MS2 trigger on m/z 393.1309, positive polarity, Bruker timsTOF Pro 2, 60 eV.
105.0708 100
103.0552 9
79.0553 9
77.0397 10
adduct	[M+H]+
neutral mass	392.1228
formula	C19H24N2O3S2
groups	amide, sulfonamide, benzene ring, piperidine, thiophene
smiles	c1ccc(CN(C)C(=O)c2sccc2S(=O)(=O)N2CCCCC2)c(C)c1
name	N-methyl-N-[(2-methylphenyl)methyl]-3-(piperidine-1-sulfonyl)thiophene-2-carboxamide
